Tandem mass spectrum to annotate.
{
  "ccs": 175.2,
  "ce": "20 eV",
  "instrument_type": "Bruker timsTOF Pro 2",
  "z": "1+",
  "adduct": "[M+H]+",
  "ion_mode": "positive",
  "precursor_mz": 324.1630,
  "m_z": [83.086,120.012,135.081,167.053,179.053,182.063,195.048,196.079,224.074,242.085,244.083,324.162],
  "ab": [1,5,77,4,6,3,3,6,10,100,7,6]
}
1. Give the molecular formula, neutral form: C17H25NO3S
2. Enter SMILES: CCOc1cccc(CNC(=O)CS(=O)C2CCCCC2)c1
